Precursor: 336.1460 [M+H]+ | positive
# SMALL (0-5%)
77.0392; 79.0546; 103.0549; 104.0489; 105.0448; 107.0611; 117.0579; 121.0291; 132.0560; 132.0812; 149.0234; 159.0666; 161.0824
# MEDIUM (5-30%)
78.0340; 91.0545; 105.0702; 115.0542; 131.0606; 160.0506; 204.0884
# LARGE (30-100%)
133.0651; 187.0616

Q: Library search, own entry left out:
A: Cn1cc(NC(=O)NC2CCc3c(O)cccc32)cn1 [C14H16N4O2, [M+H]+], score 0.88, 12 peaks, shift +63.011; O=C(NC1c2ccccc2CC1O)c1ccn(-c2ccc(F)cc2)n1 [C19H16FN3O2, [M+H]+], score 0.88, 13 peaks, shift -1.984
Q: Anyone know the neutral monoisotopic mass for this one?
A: 335.1382
Q: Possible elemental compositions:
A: C10H19ClFN9O (+0.6 ppm), C11H23F2NO8 (-1.3 ppm), C18H17N5O2 (+1.5 ppm); 48 CHNOPSFCl formulas within 10 ppm
Q: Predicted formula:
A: C18H17N5O2
Q: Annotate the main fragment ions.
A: 204.0884 C9H10N5O+, 187.0616 C9H7N4O+, 133.0651 C9H9O+, 131.0606 C8H7N2+, 115.0542 C9H7+, 105.0702 C8H9+, 91.0545 C7H7+, 78.0340 C5H4N+
Q: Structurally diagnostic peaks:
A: 91.0545 = benzyl/tropylium
Q: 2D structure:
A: O=C(Nc1cnn(-c2ccccn2)c1)NC1c2ccccc2CC1O
Q: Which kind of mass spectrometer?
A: Bruker timsTOF Pro 2
Q: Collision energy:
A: 40 eV
Q: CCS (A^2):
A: 259.7
